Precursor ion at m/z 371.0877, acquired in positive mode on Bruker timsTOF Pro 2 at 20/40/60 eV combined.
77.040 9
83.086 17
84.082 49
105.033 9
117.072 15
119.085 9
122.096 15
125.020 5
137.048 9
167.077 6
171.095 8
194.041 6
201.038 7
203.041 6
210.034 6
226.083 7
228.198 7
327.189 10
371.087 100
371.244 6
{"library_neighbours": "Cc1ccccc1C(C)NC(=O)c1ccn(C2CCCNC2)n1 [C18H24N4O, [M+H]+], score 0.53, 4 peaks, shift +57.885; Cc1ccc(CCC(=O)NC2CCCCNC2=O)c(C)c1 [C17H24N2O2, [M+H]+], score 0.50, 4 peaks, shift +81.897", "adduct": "[M+H]+", "candidate_formulas": "C16H16F2N2O4S (+1.5 ppm), C13H17F3N2O5S (-1.6 ppm), C13H14F4N2O6 (+4.4 ppm), C12H16ClN8O2P (-4.9 ppm), C12H23N2O5PS2 (+4.9 ppm); 163 CHNOPSFCl formulas within 10 ppm", "formula": "C16H16F2N2O4S", "diagnostic_ions": "84.082 = tetrahydropyridinium (piperidine type)", "smiles": "O=C(Nc1cccc(F)c1F)c1ccc(S(=O)(=O)N2CCCCC2)o1"}
